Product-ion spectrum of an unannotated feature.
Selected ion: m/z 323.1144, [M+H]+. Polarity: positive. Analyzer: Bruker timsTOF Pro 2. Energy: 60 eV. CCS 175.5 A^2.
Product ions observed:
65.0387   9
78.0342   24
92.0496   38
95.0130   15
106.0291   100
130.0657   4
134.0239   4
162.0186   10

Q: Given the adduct [M+H]+, what is the neutral mass? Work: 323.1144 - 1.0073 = 322.1071 Da.
Candidate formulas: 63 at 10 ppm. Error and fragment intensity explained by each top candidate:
C10H14N10OS -0.5 ppm, 100%
C17H14N4O3 +1.7 ppm, 100%
C14H15FN4O4 -1.9 ppm, 100%
Rather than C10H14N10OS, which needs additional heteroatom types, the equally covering C17H14N4O3 is selected (+1.7 ppm, RDBE 13).
Interpreting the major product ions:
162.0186 C8H4NO3+, loss of C9H11N3
134.0239 C7H4NO2+, loss of C10H11N3O
106.0291 C6H4NO+, loss of C11H11N3O2
92.0496 C6H6N+, loss of C11H9N3O3
78.0342 C5H4N+, loss of C12H11N3O3
Candidate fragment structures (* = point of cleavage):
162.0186 *C(=O)c1ncoc1-c1ccco1
134.0239 *c1ncoc1-c1ccco1
92.0496 *Cc1cccnc1
78.0342 *c1cccnc1
Taken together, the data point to N#CCCN(Cc1cccnc1)C(=O)c1ncoc1-c1ccco1 (C17H14N4O3).
